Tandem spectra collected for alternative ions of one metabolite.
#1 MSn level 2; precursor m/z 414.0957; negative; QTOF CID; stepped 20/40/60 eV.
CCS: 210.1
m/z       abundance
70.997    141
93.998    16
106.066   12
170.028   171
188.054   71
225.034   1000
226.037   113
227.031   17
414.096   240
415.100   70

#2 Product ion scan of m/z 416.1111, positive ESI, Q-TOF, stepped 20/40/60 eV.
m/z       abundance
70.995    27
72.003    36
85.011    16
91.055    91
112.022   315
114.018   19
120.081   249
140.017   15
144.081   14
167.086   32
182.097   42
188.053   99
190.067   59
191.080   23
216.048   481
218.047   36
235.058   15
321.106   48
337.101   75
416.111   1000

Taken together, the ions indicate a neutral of 415.1030 from 414.0957 as [M-H]-; 415.1038 from 416.1111 as [M+H]+.
FORMULA: C20H21N3O3S2
FRAGMENTS: from the [M+H]+ precursor, 216.048 C12H10NOS+, 190.067 C11H12NS+, 188.053 C11H10NS+, 112.022 C5H6NS+, 91.055 C7H7+
SMILES: C(NC(=O)c1sc(Cc2ccccc2)nc1C)c1ccc(S(=O)(=O)NC)cc1
